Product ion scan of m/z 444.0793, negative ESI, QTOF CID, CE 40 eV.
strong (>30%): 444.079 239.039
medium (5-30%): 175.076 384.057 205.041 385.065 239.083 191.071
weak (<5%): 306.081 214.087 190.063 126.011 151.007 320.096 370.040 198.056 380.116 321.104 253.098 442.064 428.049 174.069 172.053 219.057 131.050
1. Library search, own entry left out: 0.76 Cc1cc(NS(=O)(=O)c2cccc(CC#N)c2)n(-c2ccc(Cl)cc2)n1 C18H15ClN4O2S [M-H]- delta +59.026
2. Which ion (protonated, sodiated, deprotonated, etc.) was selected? [M-H]-
3. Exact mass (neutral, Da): 445.0863
4. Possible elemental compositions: C21H20ClN3O4S (+0.6 ppm), C24H16ClF4NO (+2.1 ppm), C17H18F3N5O2S2 (+2.6 ppm), C18H18ClF2N3O6 (+3.0 ppm), C13H22Cl2F5N5S (-6.1 ppm); 309 CHNOPSFCl formulas within 10 ppm
5. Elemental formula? C21H20ClN3O4S
6. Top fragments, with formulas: 384.057 C19H15ClN3O2S-; 239.039 C11H11O4S-; 175.076 C11H11O2-
7. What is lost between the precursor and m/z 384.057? C2H4O2
8. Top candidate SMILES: c1c(C)nn(-c2ccc(Cl)cc2)c1NS(=O)(=O)c1ccc(C2(C(=O)OC)CC2)cc1
